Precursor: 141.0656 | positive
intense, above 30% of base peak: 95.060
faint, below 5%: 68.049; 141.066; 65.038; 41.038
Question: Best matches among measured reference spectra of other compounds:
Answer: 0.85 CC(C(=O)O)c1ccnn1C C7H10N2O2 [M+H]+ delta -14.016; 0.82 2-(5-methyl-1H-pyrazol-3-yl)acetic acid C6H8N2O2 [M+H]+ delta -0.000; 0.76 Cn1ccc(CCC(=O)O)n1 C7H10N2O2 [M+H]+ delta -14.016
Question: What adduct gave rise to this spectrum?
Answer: [M+H]+
Question: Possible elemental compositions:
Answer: C6H8N2O2 (-1.8 ppm)
Question: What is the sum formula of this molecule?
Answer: C6H8N2O2
Question: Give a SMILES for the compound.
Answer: Cc1cnn(CC(=O)O)c1
Question: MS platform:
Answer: Orbitrap ID-X
Question: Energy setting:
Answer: 30% (normalized)
